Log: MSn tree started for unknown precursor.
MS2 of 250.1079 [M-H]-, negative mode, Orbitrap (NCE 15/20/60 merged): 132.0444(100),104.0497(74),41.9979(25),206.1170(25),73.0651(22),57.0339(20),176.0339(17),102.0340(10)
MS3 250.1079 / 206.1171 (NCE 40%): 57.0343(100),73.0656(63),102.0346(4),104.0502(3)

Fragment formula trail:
C13H16NO4-, minus CO2 gives C12H16NO2-
1. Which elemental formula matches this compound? C13H17NO4
2. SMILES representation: CC(C)(C)OC(=O)NC(C(=O)O)c1ccccc1
3. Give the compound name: Boc-Phg-OH
